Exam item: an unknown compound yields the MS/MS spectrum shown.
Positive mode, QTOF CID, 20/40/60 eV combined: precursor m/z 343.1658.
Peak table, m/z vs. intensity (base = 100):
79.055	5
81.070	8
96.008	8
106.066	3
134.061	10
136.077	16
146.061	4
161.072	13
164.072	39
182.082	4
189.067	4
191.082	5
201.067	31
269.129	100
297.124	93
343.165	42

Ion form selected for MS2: [M+H]+. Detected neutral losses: C2H6O (ethanol) to 297.124, C3H6O2 (C3H6O2 (methyl acetate or propionic acid)) to 269.129. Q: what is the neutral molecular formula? C19H22N2O4. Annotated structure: CCOC(=O)c1ccccc1N(C)C(=O)c1coc(C2CCCC2)n1.
